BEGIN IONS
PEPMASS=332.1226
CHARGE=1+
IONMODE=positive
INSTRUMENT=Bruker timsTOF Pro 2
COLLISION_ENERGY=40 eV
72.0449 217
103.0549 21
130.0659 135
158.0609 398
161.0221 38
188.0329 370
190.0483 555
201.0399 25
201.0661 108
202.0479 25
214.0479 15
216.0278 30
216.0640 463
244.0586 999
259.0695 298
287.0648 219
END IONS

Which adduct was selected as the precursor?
[M+H]+
Neutral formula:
C14H16F3N3O3
Fragment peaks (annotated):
244.0586 C11H9F3NO2+; 216.0640 C10H9F3NO+; 190.0483 C8H7F3NO+
Groups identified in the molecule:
lactam; urea; benzene ring; trifluoromethyl
SMILES:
CN(C)C(=O)NC1CCN(c2cccc(OC(F)(F)F)c2)C1=O
